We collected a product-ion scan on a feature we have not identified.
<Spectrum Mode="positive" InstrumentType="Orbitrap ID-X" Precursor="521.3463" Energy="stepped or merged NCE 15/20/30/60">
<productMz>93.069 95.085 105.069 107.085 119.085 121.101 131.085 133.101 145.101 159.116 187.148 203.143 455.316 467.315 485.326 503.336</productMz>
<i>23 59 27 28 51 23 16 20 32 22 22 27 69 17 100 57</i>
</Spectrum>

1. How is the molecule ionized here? [M+H]+
2. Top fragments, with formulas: 503.336 C30H47O6+, 485.326 C30H45O5+, 455.316 C29H43O4+, 119.085 C9H11+, 95.085 C7H11+
3. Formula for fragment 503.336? C30H47O6+
4. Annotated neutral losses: H2O (water) to 503.336; H4O2 (two waters) to 485.326
5. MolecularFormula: C30H48O7
6. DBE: 7
7. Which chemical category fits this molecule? Prenol lipids
8. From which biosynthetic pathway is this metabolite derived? Terpenoids > Triterpenoids
9. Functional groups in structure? carboxylic acid; alcohol
10. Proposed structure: C(O)C1(CO)C(O)C(O)CC2(C)C1CCC1(C)C2CC=C2C3CC(C)(C)CCC3(C(=O)O)C(O)CC21C
11. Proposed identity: Platicodigenin
